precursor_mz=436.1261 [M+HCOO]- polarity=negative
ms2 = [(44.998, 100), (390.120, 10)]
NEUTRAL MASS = 391.1276
FORMULA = C20H25NO3S2
GROUPS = amide; sulfone; benzene ring; thiophene
SMILES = CS(=O)(=O)c1ccc(CCC(=O)NCC2(c3cccs3)CCCC2)cc1
INSTRUMENT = Orbitrap ID-X
COLLISION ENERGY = NCE 20%
